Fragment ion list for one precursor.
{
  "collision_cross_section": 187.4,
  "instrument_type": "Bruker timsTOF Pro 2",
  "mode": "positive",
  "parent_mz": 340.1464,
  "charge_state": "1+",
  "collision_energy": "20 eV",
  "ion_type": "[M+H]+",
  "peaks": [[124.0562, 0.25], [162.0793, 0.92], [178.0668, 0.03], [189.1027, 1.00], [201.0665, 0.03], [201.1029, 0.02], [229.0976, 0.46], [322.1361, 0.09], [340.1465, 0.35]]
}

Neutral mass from [M+H]+: 340.1464 - 1.0073 = 339.1391 Da.
Accurate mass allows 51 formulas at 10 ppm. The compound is C19H18FN3O2 (+2.4 ppm, 12 rings plus double bonds).
Main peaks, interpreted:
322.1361 C19H17FN3O+, loss of water (H2O)
229.0976 C13H13N2O2+, loss of C6H6FN
201.0665 C11H9N2O2+, loss of C8H10FN
189.1027 C11H13N2O+, loss of C8H6FNO
124.0562 C7H7FN+, loss of C12H12N2O2
Annotated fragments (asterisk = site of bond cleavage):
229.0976 *CCC(Nc1ccc2c(c1)CCC(=O)N2)C(*)=O
201.0665 *C(=O)C(*)Nc1ccc2c(c1)CCC(=O)N2
189.1027 *CC(*)Nc1ccc2c(c1)CCC(=O)N2
124.0562 *CN(*)c1ccccc1F
The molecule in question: 6-{[1-(2-fluorophenyl)-2-oxopyrrolidin-3-yl]amino}-1,2,3,4-tetrahydroquinolin-2-one (C19H18FN3O2), SMILES O=C1CCc2cc(NC3CCN(c4ccccc4F)C3=O)ccc2N1.
